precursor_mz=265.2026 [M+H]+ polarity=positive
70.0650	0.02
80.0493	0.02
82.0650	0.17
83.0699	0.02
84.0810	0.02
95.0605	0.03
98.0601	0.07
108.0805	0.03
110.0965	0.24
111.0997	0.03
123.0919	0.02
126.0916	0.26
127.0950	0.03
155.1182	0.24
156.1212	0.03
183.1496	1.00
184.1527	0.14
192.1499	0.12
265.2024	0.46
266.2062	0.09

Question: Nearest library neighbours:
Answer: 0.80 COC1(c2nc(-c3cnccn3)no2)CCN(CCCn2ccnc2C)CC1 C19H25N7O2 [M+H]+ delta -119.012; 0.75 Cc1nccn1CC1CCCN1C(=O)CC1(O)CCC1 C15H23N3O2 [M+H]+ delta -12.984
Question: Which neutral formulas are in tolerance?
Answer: C14H24N4O (+1.2 ppm), C13H29ClN2O (-5.7 ppm), C13H28O5 (+6.2 ppm), C7H21FN10 (+7.0 ppm); 6 CHNOPSFCl formulas within 10 ppm
Question: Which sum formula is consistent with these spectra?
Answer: C14H24N4O
Question: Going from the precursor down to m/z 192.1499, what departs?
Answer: C3H7NO
Question: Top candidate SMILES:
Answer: Cc1nccn1CCCN1CCCC1C(=O)N(C)C
Question: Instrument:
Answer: Bruker timsTOF Pro 2
Question: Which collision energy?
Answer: 20/40/60 eV combined
Question: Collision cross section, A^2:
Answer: 157.8
